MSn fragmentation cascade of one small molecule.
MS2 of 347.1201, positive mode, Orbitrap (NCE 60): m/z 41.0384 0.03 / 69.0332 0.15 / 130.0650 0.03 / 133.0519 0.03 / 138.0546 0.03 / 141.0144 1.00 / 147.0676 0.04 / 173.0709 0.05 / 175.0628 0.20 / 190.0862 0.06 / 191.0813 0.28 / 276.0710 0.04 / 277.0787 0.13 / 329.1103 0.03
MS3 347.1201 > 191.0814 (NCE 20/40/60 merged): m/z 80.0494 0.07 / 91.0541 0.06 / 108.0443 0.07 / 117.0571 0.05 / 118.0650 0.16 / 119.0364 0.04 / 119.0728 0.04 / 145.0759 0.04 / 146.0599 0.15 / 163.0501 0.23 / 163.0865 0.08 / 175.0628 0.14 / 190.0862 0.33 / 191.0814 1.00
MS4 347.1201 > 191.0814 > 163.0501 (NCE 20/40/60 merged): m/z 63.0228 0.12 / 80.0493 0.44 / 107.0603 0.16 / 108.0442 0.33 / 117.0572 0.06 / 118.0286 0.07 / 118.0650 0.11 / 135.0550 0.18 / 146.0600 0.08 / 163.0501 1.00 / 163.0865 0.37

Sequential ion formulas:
C18H17F2N2O3+ -(C8H6F2O)-> C10H11N2O2+ -(C2H4)-> C8H7N2O2+
Adduct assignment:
[M+H]+
Which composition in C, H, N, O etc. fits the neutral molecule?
C18H16F2N2O3
Give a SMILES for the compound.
COc1ccc(NC(=O)c2c(F)cccc2F)cc1N1CCCC1=O
Which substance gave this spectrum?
2,6-difluoro-N-[4-methoxy-3-(2-oxopyrrolidin-1-yl)phenyl]benzamide
